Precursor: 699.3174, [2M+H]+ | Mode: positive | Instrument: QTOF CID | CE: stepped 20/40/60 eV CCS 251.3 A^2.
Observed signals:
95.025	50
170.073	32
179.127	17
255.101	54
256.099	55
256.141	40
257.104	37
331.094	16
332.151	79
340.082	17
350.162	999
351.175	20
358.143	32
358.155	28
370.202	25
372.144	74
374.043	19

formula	C19H19N5O2
fragments	350.162 C19H20N5O2+; 332.151 C19H18N5O+; 257.104 C13H13N4O2+; 95.025 C4H3N2O+
smiles	N#CCC1(CN2C(=O)CCc3cc(NC(=O)c4cn[nH]c4)ccc32)CC1
name	N-(1-{[1-(cyanomethyl)cyclopropyl]methyl}-2-oxo-1,2,3,4-tetrahydroquinolin-6-yl)-1H-pyrazole-4-carboxamide
